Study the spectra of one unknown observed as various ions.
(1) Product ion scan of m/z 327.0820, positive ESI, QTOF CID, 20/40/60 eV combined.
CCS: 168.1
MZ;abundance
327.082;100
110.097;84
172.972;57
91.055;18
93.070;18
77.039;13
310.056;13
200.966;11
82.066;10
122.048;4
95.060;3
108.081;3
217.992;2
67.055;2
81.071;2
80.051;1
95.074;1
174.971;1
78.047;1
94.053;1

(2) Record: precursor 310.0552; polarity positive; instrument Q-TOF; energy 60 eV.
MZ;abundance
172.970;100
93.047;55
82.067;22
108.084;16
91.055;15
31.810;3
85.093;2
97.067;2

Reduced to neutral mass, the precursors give 326.0747 from 327.0820 as [M+H]+, 326.0745 from 310.0552 as [M+H-NH3]+.
FORMULA	C13H19BrN4O
FRAGMENTS	from the [M+H]+ precursor, 172.972 C5H6BrN2+, 110.097 C7H12N+, 93.070 C7H9+, 91.055 C7H7+, 77.039 C6H5+
SMILES	Cn1ncc(Br)c1CC(=O)NC1CC(N)C12CCC2
